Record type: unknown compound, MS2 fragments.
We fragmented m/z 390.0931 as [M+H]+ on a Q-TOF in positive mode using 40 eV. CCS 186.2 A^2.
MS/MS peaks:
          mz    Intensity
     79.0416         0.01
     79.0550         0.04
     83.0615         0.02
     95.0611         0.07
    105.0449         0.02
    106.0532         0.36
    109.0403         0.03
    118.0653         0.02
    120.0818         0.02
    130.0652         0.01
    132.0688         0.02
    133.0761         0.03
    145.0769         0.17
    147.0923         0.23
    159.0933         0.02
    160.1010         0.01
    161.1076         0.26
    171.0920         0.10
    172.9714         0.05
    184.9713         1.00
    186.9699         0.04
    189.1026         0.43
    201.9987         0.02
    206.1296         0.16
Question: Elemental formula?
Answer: C17H20BrN5O
Question: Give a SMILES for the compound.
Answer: c1cnn(C)c1C12CCC(C1)C2C(=O)NCc1cc(Br)cnc1N
